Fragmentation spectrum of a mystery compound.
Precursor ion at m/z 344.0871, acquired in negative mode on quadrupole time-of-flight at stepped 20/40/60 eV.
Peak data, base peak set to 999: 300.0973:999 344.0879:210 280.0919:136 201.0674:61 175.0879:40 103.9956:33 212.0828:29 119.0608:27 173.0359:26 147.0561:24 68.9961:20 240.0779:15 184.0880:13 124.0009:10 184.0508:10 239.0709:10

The [M-H]- assignment implies a neutral mass of 344.0871 + 1.0073 = 345.0944 Da.
Formula: C14H14F3N3O4, +2.1 ppm, RDBE 8 (one of 84 candidates at 10 ppm).
Can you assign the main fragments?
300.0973 C13H13F3N3O2-, loss of carbon dioxide (CO2)
201.0674 C11H9N2O2-, loss of C3H4F3NO2
175.0879 C10H11N2O-, loss of C4H2F3NO3
103.9956 C3F2NO-, loss of C11H13FN2O3
Conclusion: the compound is C(F)(F)(F)CNC(=O)C1CCCN1C(=O)c1ccc(C(=O)O)cn1, formula C14H14F3N3O4.
